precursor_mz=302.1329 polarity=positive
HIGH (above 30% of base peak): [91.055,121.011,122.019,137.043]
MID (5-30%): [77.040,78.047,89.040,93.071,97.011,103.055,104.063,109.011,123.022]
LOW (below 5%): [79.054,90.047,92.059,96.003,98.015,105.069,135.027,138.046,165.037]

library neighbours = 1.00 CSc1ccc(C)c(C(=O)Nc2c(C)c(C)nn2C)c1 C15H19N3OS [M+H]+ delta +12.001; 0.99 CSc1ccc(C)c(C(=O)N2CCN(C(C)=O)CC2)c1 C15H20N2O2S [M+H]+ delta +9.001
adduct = [M+H]+
candidate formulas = C16H19N3OS (+2.5 ppm), C14H24NO2PS (-3.0 ppm), C16H16FN3O2 (+9.9 ppm); 33 CHNOPSFCl formulas within 10 ppm
formula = C16H19N3OS
fragments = 137.043 C8H9S+; 122.019 C7H6S+; 121.011 C7H5S+; 103.055 C8H7+; 91.055 C7H7+
diagnostic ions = 77.040 = phenyl
smiles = CSc1ccc(C)c(C(=O)Nc2[nH]nc(C3CC3)c2C)c1
instrument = Bruker timsTOF Pro 2
collision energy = 60 eV
ccs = 171.9
